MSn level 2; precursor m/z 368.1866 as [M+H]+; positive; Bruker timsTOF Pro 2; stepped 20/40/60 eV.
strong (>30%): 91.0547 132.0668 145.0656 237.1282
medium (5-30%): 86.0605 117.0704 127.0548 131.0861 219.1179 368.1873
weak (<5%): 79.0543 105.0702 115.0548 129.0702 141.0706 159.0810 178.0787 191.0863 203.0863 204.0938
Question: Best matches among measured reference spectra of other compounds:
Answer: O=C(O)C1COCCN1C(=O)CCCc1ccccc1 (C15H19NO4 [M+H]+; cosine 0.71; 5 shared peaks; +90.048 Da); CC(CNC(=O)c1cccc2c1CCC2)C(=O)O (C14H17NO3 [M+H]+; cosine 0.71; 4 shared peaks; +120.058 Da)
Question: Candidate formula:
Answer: C22H25NO4
Question: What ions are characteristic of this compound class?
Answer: 91.0547 = benzyl/tropylium
Question: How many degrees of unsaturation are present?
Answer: 11
Question: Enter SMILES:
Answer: O=C(O)C1COCCN1C(=O)CC(Cc1ccccc1)Cc1ccccc1
